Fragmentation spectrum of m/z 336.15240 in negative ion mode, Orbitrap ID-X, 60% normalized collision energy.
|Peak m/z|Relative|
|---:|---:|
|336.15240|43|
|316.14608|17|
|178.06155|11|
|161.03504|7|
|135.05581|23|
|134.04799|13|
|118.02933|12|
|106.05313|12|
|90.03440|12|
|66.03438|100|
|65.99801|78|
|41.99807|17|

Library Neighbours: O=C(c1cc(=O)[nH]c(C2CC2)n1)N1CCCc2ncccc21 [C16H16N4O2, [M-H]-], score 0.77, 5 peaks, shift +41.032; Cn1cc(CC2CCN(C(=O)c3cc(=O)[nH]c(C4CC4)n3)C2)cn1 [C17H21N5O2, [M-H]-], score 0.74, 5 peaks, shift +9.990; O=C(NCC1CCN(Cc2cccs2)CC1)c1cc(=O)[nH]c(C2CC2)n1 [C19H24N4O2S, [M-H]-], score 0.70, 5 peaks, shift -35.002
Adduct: [M-H]-
Candidate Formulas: C11H23N5O7 (-0.2 ppm), C17H21F2N3O2 (-1.5 ppm), C8H23F3N7O2P (-1.8 ppm), C20H23N3S (-4.7 ppm); 21 CHNOPSFCl formulas within 5 ppm
Formula: C17H21F2N3O2
Precursor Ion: C17H20F2N3O2-
Fragments: 316.14608 C17H19FN3O2-; 135.05581 C7H7N2O-; 66.03438 C4H4N-
Diagnostic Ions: 41.99807 = cyanate
Smiles: O=C(c1cnc(C2CC2)[nH]c1=O)N1C2CCC1CC(CC(F)F)C2
